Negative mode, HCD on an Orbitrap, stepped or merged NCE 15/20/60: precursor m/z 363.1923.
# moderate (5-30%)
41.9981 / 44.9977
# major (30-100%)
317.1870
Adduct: [M+HCOO]-
Formula: C18H26N2O3
Precursor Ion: C19H27N2O5-
Diagnostic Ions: 41.9981 = cyanate
Groups: phenol, urea, benzene ring, pyrrolidine
Smiles: Cc1cc(CCNC(=O)N2CCC3(CCOC3)C2)cc(C)c1O
